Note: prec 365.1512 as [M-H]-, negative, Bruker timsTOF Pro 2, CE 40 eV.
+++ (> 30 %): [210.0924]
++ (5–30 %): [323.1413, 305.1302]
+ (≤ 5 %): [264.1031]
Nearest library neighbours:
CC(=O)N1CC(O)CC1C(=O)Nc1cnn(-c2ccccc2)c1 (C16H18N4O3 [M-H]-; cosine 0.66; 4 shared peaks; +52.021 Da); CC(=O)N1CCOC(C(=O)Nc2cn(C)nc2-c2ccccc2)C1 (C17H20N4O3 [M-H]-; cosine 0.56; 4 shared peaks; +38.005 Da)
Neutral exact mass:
366.1580
Candidate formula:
C21H22N2O4
Translate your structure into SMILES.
CC(=O)N1CC(O)CC1C(=O)Nc1cccc(-c2ccc3c(c2)CCO3)c1
Which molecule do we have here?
(2R,4R)-1-acetyl-N-[3-(2,3-dihydro-1-benzofuran-5-yl)phenyl]-4-hydroxypyrrolidine-2-carboxamide
